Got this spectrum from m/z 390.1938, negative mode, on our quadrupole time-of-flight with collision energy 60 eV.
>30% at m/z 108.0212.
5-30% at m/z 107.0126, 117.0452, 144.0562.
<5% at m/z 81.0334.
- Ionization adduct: [M-H]-
- Molecular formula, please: C22H25N5O2
- Which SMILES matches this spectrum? O=C(Nc1cnn(Cc2ccncc2)c1)C(c1ccccc1)N1CCC(O)CC1
